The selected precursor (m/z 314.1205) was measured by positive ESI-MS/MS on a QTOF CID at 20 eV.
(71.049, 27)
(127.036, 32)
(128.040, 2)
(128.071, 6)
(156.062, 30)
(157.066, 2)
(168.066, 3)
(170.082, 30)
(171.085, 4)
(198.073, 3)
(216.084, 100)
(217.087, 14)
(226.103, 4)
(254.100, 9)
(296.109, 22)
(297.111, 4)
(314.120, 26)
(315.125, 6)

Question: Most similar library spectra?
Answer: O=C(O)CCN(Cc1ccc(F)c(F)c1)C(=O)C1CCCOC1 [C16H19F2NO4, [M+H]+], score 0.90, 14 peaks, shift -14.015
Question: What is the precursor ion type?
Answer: [M+H]+
Question: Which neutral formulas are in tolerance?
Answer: C15H17F2NO4 (+2.1 ppm), C12H22Cl2FN3O (+2.6 ppm), C21H15NO2 (+9.4 ppm); 43 CHNOPSFCl formulas within 10 ppm
Question: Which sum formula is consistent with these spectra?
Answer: C15H17F2NO4
Question: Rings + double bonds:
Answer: 7
Question: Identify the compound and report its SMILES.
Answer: O=C(O)CCN(Cc1cccc(F)c1F)C(=O)C1CCCO1
